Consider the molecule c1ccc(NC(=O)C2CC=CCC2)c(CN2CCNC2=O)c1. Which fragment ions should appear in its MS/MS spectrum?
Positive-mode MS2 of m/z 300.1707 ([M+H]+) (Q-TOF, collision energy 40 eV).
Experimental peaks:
77.0392,"0.03"
79.0548,"0.14"
81.0703,"0.44"
99.0558,"0.24"
106.0655,"1.00"
118.0653,"0.02"
132.0448,"0.02"
134.0601,"0.04"
160.0759,"0.06"
214.1231,"0.06"
